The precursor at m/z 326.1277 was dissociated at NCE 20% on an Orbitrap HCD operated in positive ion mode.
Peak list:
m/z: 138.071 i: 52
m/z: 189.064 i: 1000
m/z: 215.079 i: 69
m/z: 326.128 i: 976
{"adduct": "[M+H]+", "formula": "C16H15F4N3", "groups": "aniline nitrogen; benzene ring; pyridine; piperazine; trifluoromethyl; aryl fluoride", "smiles": "Fc1ccccc1N1CCN(c2cc(C(F)(F)F)ccn2)CC1"}
